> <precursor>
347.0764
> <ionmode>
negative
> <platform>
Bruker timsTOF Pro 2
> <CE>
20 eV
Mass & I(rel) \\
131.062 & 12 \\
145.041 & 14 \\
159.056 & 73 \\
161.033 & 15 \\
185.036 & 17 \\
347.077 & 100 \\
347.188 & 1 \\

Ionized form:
[M-H]-
What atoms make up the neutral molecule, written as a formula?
C16H11F3N4O2
Note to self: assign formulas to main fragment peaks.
185.036 C10H5N2O2-; 161.033 C6H4F3N2-; 159.056 C9H7N2O-; 145.041 C8H5N2O-; 131.062 C8H7N2-
Detected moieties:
amide; benzene ring; pyridine; trifluoromethyl
Structure, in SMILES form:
O=C(Cn1c(=O)cnc2ccccc21)Nc1cc(C(F)(F)F)ccn1
Which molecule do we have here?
2-(2-oxo-1,2-dihydroquinoxalin-1-yl)-N-[4-(trifluoromethyl)pyridin-2-yl]acetamide
